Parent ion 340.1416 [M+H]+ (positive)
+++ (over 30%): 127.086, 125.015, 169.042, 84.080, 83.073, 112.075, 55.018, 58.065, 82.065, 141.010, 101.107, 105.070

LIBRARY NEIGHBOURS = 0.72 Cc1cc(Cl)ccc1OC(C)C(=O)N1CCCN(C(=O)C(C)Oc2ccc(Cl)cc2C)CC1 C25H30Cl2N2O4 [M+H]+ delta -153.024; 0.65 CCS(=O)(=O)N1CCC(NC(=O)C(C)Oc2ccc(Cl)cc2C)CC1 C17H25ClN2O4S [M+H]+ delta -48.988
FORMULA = C16H22ClN3O3
DIAGNOSTIC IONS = 125.015 = chlorobenzyl
RDBE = 7
SMILES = Cc1cc(Cl)ccc1OC(C)C(=O)N1CCCN(C(N)=O)CC1
INSTRUMENT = Orbitrap ID-X
COLLISION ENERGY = NCE 60%
